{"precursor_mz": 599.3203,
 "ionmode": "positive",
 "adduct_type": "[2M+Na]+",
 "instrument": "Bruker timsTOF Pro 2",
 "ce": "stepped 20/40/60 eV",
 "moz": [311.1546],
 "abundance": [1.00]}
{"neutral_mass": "288.1649", "formula": "C14H22F2N2O2"}
